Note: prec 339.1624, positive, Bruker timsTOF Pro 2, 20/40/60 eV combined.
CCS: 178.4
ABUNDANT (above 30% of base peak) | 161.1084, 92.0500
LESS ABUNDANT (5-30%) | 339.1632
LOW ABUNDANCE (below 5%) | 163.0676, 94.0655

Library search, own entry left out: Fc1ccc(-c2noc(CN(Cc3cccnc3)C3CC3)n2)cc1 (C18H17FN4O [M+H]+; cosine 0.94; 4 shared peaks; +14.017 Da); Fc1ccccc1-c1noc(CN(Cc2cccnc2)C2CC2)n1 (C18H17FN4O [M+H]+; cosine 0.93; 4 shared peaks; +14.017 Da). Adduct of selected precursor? [M+H]+. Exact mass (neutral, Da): 338.1543. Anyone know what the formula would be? C19H19FN4O. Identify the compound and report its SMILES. Cc1cc(-c2noc(CN(Cc3cccnc3)C3CC3)n2)ccc1F. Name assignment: N-{[3-(4-fluoro-3-methylphenyl)-1,2,4-oxadiazol-5-yl]methyl}-N-[(pyridin-3-yl)methyl]cyclopropanamine.
